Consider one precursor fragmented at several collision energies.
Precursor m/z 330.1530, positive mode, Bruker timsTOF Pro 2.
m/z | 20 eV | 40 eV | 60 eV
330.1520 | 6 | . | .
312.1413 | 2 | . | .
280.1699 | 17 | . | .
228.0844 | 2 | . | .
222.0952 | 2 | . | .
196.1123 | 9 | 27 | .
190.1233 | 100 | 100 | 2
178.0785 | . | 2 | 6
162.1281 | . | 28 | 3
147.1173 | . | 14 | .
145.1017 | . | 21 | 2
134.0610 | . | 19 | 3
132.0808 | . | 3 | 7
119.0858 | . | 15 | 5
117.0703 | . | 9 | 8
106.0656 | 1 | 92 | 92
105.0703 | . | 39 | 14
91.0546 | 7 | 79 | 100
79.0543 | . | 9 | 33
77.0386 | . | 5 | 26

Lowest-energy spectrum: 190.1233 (C12H16NO+) on top. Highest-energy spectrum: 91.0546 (C7H7+) on top.
Adduct: [M+H]+
Fragments: 190.1233 C12H16NO+, 162.1281 C11H16N+, 134.0610 C8H8NO+, 106.0656 C7H8N+, 91.0546 C7H7+, 79.0543 C6H7+, 77.0386 C6H5+
Formula: C19H23NO2S
Name: 2-methyl-N-[3-(phenylmethanesulfinylmethyl)phenyl]butanamide
Smiles: CCC(C)C(=O)Nc1cccc(CS(=O)Cc2ccccc2)c1
